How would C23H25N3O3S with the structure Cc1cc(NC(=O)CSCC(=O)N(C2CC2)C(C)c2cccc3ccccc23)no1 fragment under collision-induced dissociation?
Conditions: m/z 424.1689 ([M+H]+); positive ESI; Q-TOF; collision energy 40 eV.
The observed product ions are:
Mz: [70.065, 99.056, 144.048, 153.070, 154.078, 155.086, 172.043, 185.039]
RelativeIntensity: [0.05, 0.02, 0.25, 0.03, 0.02, 1.00, 0.03, 0.03]
ion: ["C4H8N+", "C4H7N2O+", "C6H10NOS+", "C12H9+", "C12H10+", "C12H11+", "C7H10NO2S+", null]
